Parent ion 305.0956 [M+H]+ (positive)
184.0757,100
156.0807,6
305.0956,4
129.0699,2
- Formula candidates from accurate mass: C15H16N2O3S (+0.5 ppm), C10H11F3N6O2 (-4.1 ppm), C12H14F2N2O5 (+4.1 ppm); 31 CHNOPSFCl formulas within 5 ppm
- Assigned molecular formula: C15H16N2O3S
- What's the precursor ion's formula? C15H17N2O3S+
- In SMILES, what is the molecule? O=S(=O)(NCc1cccnc1Oc1ccccc1)C1CC1
- What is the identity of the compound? N-[(2-PHENOXYPYRIDIN-3-YL)METHYL]CYCLOPROPANESULFONAMIDE
- MS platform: Orbitrap ID-X
- Which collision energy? NCE 30%
